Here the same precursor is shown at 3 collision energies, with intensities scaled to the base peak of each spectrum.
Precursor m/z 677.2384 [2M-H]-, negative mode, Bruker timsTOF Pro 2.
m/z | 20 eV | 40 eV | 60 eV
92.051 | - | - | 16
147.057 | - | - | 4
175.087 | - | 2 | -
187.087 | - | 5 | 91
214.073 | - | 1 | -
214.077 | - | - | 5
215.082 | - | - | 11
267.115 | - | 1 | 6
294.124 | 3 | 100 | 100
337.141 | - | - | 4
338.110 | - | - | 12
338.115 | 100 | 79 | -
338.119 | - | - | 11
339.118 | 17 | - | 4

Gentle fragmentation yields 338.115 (C18H16N3O4-) as the main ion, while stronger fragmentation makes 294.124 (C17H16N3O2-) the main ion.
What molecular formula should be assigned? C18H17N3O4
Annotated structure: CC1CC(NC(=O)c2ccc(C(=O)O)nc2)C(=O)N1c1ccccc1
Q: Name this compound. 5-[(5-methyl-2-oxo-1-phenylpyrrolidin-3-yl)carbamoyl]pyridine-2-carboxylic acid
